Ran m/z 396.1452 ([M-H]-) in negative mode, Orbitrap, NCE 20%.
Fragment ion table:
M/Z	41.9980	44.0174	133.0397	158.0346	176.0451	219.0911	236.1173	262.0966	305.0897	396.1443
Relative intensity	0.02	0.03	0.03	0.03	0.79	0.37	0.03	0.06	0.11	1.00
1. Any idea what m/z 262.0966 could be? C16H12N3O-
2. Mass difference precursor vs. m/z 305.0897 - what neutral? C7H7
3. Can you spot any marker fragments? 41.9980 = cyanate
4. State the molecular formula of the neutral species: C23H19N5O2
5. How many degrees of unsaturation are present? 17
6. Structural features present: amide; benzene ring; furan; imidazole; pyrazole
7. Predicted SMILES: O=C(NC(Cc1ccccc1)c1nc2ccccc2[nH]1)c1cc(-c2ccco2)[nH]n1
